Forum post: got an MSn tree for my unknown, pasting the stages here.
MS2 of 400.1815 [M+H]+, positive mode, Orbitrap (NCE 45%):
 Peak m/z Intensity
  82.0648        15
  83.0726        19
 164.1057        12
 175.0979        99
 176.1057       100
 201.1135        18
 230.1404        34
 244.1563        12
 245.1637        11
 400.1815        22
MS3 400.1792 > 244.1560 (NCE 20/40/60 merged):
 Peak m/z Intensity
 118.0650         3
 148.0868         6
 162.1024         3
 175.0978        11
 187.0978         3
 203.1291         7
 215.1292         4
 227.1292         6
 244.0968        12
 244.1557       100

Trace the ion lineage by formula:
C20H26N5O2S+ -(C7H8O2S)-> C13H18N5+
What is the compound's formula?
C20H25N5O2S
What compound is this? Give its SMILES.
Cc1cc(N2CCC(N(C)S(=O)(=O)Cc3ccccc3)C2)n2nc(C)cc2n1
Name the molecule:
N-(1-{2,5-dimethylpyrazolo[1,5-a]pyrimidin-7-yl}pyrrolidin-3-yl)-N-methyl-1-phenylmethanesulfonamide
